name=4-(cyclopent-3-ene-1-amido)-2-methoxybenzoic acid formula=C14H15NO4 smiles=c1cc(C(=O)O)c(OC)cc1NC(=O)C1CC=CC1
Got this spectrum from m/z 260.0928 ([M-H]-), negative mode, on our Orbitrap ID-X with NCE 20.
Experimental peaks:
# Large (30-100%)
260.0929
# Medium (5-30%)
122.0607 / 178.0141 / 216.1029
